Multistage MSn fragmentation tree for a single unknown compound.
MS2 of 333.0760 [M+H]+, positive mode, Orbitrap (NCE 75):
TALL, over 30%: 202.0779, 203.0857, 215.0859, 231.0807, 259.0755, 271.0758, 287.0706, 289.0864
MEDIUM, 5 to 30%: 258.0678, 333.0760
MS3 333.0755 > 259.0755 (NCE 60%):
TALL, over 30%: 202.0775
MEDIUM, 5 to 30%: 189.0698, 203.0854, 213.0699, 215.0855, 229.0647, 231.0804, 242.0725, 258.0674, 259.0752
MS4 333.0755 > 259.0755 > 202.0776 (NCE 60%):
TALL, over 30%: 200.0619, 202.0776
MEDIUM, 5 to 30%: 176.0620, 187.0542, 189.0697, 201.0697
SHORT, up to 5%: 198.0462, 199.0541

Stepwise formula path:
C20H13O5+ -(C2H2O3)-> C18H11O2+
Q: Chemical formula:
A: C20H12O5
Q: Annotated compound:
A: fluorescein
Q: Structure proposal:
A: O=C1OC2(c3ccc(O)cc3Oc3cc(O)ccc32)c2ccccc21
